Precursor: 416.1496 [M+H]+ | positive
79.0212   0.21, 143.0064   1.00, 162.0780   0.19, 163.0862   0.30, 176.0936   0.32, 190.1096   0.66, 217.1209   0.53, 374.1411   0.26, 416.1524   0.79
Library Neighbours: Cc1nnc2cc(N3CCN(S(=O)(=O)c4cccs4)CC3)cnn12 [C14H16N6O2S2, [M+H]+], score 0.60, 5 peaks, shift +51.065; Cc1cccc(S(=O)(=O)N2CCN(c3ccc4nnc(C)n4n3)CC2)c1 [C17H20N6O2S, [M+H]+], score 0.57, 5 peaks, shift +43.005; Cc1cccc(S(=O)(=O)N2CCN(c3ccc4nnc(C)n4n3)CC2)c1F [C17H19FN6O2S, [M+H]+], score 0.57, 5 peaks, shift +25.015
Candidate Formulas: C18H21N7O3S (-0.8 ppm), C12H26ClF4N5O2S (-2.1 ppm), C13H21F4N7O2S (+2.3 ppm), C15H27FNO9P (+3.8 ppm), C19H23F2NO7 (-4.7 ppm); 79 CHNOPSFCl formulas within 5 ppm
Formula: C18H21N7O3S
Name: N-{4-[(4-{3-METHYL-[1,2,4]TRIAZOLO[4,3-B]PYRIDAZIN-7-YL}PIPERAZIN-1-YL)SULFONYL]PHENYL}ACETAMIDE
Smiles: CC(=O)Nc1ccc(S(=O)(=O)N2CCN(c3cnn4c(C)nnc4c3)CC2)cc1
Instrument: Orbitrap ID-X
Collision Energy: NCE 45%
